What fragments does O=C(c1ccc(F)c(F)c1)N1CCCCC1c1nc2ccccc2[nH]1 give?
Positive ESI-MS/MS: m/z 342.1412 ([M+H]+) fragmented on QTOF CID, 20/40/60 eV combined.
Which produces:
    141.015[100] C7H3F2O+
    342.142[67] C19H18F2N3O+
    113.020[29] C6H3F2+
    84.081[21] C5H10N+
    119.061[12] C7H7N2+
    185.108[10]
    259.068[5]
    157.076[4] C10H9N2+
